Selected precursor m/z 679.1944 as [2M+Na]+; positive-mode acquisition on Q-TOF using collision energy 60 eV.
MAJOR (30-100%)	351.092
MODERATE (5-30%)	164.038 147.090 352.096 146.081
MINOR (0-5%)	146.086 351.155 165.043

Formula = C13H20N4O2S2
Precursor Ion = C26H40N8NaO4S4+
Smiles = CC(C)Cn1cnc(S(=O)(=O)Nc2ncc(C(C)C)s2)c1
